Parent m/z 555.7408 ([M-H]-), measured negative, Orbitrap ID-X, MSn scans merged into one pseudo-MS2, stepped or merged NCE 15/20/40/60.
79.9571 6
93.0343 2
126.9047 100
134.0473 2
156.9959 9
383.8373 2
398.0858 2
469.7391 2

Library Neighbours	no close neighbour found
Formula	C9H6I3NO3
Smiles	CC(=O)Nc1c(I)cc(I)c(C(=O)O)c1I
Name	Acetrizoic acid
